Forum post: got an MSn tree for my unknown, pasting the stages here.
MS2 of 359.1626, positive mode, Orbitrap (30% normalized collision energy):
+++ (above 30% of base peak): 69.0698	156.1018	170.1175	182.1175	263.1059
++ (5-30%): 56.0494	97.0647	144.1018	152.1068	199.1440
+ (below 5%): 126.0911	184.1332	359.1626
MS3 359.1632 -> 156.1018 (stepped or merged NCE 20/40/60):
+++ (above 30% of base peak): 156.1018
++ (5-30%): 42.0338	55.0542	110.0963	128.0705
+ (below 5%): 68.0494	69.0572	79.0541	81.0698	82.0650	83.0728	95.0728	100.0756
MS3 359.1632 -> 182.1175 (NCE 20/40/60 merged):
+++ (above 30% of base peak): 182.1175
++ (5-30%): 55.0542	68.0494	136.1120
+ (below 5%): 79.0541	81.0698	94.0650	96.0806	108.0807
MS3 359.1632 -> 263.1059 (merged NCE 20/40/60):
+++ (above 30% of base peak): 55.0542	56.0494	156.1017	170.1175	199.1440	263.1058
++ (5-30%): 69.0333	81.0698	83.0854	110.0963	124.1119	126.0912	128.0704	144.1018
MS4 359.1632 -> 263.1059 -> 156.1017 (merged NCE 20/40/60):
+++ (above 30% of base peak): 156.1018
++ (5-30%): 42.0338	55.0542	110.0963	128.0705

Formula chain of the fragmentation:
C16H27N2O5S+ -(C6H8O)-> C10H19N2O4S+
1. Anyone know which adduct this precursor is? [M+H]+
2. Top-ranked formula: C16H26N2O5S
3. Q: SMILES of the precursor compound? CCC1C(C(=O)O)CCN1S(=O)(=O)C1CN(C(=O)C2CCCC2)C1
